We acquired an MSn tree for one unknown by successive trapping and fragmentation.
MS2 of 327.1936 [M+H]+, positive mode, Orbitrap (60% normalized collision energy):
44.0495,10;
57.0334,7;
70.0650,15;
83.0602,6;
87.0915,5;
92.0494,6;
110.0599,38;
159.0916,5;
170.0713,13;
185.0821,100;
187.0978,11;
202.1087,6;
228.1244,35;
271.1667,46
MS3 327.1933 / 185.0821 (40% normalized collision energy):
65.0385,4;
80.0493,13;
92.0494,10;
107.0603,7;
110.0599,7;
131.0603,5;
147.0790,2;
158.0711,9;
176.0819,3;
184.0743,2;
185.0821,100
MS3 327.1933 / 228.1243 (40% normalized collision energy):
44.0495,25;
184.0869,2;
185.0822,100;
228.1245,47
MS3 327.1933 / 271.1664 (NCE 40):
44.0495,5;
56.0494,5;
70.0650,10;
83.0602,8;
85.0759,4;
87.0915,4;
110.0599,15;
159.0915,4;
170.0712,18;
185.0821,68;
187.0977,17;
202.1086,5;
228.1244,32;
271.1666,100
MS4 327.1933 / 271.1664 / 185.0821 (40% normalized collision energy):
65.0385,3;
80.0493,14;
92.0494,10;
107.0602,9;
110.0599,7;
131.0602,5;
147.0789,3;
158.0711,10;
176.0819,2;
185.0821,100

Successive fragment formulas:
C17H23N6O+, minus C7H14N2O gives C10H9N4+
C17H23N6O+, minus C5H9NO gives C12H14N5+
C17H23N6O+, minus C3H4O gives C14H19N6+, minus C4H10N2 gives C10H9N4+
Question: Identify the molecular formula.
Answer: C17H22N6O
Question: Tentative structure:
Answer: c1ccc(Nc2ccc(N3CCN(C(=O)CC)CC3)nn2)nc1C
